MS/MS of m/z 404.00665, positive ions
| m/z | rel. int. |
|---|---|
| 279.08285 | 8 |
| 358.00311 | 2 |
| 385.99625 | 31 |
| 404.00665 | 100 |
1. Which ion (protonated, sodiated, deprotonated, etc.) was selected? [M+H]+
2. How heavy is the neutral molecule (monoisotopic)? 402.9990
3. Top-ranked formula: C17H14BrN3O2S
4. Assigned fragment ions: 385.99625 C17H13BrN3OS+, 279.08285 C16H13N3S+
5. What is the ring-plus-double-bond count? 12
6. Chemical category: Triazoles
7. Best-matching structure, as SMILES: c12ccccc1c(-n1c(Br)nnc1SCC(=O)O)ccc2C1CC1
8. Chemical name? Lesinurad
9. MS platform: Orbitrap ID-X
10. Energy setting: NCE 20%
